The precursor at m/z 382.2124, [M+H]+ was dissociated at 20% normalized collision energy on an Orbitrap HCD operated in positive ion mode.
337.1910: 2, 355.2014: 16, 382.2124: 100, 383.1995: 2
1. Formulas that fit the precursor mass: C22H27N3O3 (-0.3 ppm), C12H25F2N9O3 (+0.7 ppm), C22H30ClF2N (+4.3 ppm); 24 CHNOPSFCl formulas within 5 ppm
2. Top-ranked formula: C22H27N3O3
3. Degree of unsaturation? 11
4. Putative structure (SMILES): COC(=O)CC1CCC(c2ccc(-c3nc(C(N)=O)c(C)nc3C)cc2)CC1
